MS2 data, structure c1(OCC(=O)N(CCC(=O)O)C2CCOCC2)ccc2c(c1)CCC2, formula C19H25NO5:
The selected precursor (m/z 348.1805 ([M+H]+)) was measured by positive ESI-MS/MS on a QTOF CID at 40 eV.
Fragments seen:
83.0494:9% = C5H7O+
85.0652:8% = C5H9O+
91.0543:12% = C7H7+
112.0397:28% = C5H6NO2+
115.0552:8% = C9H7+
117.0706:30% = C9H9+
119.0861:24% = C9H11+
142.0872:10% = C7H12NO2+
147.0812:100% = C10H11O+
175.0762:31% = C11H11O2+
188.1083:15% = C12H14NO+
204.1022:18% = C12H14NO2+
